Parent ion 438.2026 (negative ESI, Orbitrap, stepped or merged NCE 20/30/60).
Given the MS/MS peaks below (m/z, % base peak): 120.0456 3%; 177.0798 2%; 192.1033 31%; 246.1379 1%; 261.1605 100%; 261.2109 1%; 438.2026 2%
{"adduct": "[M-H]-", "neutral_mass": "439.2107", "candidate_formulas": "C24H29N3O5 (-1.9 ppm), C13H31F2N5O9 (+2.0 ppm), C30H27F2N (-2.9 ppm); 62 CHNOPSFCl formulas within 5 ppm", "formula": "C24H29N3O5", "fragments": "261.1605 C15H21N2O2-; 192.1033 C11H14NO2-", "groups": "amide, methoxy, urea, benzene ring, piperidine", "smiles": "COc1cccc(CNC(=O)C2(C)CCCN(C(=O)Nc3ccc4c(c3)OCCO4)C2)c1", "name": "N1-(2,3-DIHYDRO-1,4-BENZODIOXIN-6-YL)-N3-[(3-METHOXYPHENYL)METHYL]-3-METHYLPIPERIDINE-1,3-DICARBOXAMIDE"}
